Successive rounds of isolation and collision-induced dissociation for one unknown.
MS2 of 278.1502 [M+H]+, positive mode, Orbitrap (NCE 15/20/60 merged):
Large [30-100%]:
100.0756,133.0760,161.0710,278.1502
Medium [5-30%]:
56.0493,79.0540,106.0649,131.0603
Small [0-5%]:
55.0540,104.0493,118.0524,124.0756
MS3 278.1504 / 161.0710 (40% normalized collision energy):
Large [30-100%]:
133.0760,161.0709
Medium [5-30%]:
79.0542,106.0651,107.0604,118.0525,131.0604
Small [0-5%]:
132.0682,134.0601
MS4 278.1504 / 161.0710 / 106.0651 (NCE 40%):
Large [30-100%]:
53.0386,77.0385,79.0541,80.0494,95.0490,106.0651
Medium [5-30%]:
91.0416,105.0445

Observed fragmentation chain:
C14H20N3O3+, minus C5H11NO2 gives C9H9N2O+, minus C2HNO gives C7H8N+
{"formula": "C14H19N3O3", "smiles": "O=C(O)CCCCNC(=O)C1CCc2ncncc2C1"}
